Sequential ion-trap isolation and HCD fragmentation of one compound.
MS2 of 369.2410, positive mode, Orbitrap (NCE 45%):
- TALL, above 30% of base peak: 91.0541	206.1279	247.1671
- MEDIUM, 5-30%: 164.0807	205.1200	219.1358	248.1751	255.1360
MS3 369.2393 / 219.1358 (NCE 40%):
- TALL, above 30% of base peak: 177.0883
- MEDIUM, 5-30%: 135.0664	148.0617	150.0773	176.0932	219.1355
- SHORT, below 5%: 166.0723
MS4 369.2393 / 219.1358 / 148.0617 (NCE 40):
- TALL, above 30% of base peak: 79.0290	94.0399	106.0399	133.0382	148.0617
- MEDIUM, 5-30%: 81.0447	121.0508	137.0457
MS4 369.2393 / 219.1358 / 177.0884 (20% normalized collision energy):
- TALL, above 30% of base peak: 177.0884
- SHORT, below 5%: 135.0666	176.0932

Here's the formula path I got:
C20H29N6O+, minus C10H14O gives C10H15N6+, minus C3H6 gives C7H9N6+
Q: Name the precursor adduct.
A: [M+H]+
Q: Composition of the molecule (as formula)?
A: C20H28N6O
Q: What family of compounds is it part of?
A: Imidazopyrimidines / Purines and purine derivatives
Q: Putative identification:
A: Aftin-4
Q: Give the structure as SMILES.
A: CCC(CO)Nc1nc(N(C)Cc2ccccc2)c2ncn(C(C)C)c2n1
